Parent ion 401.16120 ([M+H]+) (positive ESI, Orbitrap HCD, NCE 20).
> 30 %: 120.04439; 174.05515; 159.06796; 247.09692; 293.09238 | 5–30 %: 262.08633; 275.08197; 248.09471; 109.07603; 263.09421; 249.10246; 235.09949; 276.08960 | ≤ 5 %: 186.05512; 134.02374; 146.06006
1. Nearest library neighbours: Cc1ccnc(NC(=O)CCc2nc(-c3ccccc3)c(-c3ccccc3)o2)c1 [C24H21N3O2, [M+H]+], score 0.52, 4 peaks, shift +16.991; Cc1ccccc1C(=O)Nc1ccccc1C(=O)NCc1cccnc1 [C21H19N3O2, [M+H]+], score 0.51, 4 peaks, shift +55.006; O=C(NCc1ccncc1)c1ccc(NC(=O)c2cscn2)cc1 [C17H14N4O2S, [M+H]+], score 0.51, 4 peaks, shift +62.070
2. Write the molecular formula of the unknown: C23H20N4O3
3. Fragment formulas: 293.09238 C17H13N2O3+; 159.06796 C10H9NO+; 120.04439 C7H6NO+
4. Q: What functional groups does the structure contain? phenol; nitro; benzene ring; pyridine
5. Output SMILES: Cc1ccnc(NC(c2ccccc2[N+](=O)[O-])c2ccc3ccc(C)nc3c2O)c1
6. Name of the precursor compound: BoNT-IN-1
